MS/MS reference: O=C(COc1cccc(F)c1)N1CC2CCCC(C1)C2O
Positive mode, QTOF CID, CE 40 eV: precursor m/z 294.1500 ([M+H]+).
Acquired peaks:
Ion m/z	Intensity	Ion
68.050	235	C4H6N+
80.049	151	C5H6N+
82.065	172	C5H8N+
94.065	177	C6H8N+
122.097	143	C8H12N+
125.040	292	C7H6FO+
140.107	999	C8H14NO+
142.123	162	C8H16NO+
154.123	183	C9H16NO+
166.123	233
168.103	134
294.150	210	C16H21FNO3+
CCS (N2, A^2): 169.2
